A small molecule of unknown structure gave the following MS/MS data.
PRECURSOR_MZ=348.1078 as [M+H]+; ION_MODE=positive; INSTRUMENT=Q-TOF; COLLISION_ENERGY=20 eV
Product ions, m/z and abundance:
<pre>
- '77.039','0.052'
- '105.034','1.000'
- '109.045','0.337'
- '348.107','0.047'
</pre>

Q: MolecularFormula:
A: C18H18FNO3S
Q: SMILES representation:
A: O=C(c1ccccc1)N(Cc1ccccc1F)C1CCS(=O)(=O)C1
Q: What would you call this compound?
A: N-(1,1-dioxo-1lambda6-thiolan-3-yl)-N-[(2-fluorophenyl)methyl]benzamide
